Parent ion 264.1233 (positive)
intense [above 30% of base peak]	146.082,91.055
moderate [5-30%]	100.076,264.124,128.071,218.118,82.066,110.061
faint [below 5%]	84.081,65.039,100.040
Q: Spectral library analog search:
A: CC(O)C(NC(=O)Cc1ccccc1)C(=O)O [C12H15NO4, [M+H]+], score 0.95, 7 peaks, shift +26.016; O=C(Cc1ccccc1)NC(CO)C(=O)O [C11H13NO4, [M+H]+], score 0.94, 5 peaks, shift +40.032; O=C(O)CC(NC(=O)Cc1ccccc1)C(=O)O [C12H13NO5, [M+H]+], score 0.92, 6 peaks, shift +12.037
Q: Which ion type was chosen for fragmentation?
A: [M+H]+
Q: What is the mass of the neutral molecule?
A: 263.1158
Q: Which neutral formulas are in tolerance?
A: C14H17NO4 (+1.0 ppm), C7H14F5N5 (-3.5 ppm), C15H18FNS (+6.2 ppm), C12H14FN5O (-8.4 ppm); 14 CHNOPSFCl formulas within 10 ppm
Q: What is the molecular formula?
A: C14H17NO4
Q: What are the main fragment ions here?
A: 218.118 C13H16NO2+, 146.082 C6H12NO3+, 128.071 C6H10NO2+, 100.076 C5H10NO+, 91.055 C7H7+
Q: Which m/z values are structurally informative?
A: 91.055 = benzyl/tropylium; 84.081 = tetrahydropyridinium (piperidine type)
Q: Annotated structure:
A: O=C(Cc1ccccc1)N1CCCC(O)(C(=O)O)C1
Q: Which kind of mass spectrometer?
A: Bruker timsTOF Pro 2
Q: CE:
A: 20/40/60 eV combined
Q: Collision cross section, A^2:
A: 158.6
